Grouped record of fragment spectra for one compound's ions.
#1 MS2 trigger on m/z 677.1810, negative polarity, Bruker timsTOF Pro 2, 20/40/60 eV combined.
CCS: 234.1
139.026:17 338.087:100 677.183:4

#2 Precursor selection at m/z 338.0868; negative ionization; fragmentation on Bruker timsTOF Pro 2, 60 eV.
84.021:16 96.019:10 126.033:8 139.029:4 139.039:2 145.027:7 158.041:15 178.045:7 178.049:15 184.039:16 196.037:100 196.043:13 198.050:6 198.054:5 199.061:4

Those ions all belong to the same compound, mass 339.0941 from 677.1810 as [2M-H]-; 339.0941 from 338.0868 as [M-H]-.
{"formula": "C14H12F3N5O2", "fragments": "from the [M-H]- precursor, 196.037 C10H5F3N-, 184.039 C9H5F3N-, 158.041 C10H5FN-, 96.019 C3H2N3O-, 84.021 C2H2N3O-", "smiles": "Cn1c(C(=O)NCc2n[nH]c(=O)[nH]2)cc2cc(C(F)(F)F)ccc21", "name": "1-methyl-N-[(5-oxo-4,5-dihydro-1H-1,2,4-triazol-3-yl)methyl]-5-(trifluoromethyl)-1H-indole-2-carboxamide"}
